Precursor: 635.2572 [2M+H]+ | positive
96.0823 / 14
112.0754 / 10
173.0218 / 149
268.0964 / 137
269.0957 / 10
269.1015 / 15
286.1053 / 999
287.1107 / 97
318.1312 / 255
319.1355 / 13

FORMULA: C15H18F3NO3
GROUPS: amide; alcohol; methoxy; benzene ring; piperidine; trifluoromethyl
SMILES: COC1(CO)CCN(C(=O)c2cccc(C(F)(F)F)c2)CC1
NAME: {4-methoxy-1-[3-(trifluoromethyl)benzoyl]piperidin-4-yl}methanol
INSTRUMENT: Bruker timsTOF Pro 2
COLLISION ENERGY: 40 eV
CCS: 241.0
